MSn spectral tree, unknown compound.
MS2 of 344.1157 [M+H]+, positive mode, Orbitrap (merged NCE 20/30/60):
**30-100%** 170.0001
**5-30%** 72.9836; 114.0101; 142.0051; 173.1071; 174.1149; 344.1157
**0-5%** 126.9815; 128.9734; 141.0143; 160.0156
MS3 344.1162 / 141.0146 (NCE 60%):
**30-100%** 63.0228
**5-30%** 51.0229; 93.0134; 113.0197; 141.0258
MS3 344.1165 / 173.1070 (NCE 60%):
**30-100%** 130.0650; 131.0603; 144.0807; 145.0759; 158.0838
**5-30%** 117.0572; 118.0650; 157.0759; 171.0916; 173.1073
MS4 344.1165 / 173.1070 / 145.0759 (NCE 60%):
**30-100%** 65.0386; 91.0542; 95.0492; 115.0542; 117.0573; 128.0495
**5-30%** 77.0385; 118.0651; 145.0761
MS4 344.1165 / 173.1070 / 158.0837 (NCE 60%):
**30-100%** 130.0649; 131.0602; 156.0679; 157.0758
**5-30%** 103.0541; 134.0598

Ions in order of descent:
C18H19ClN3O2+, minus C7H6ClNO2 gives C11H13N2+, minus C2H4 gives C9H9N2+
C18H19ClN3O2+, minus C7H6ClNO2 gives C11H13N2+, minus CH3 gives C10H10N2+
formula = C18H18ClN3O2
smiles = COc1ncc(C(=O)N2CCN(C3CC3)c3ccccc32)cc1Cl
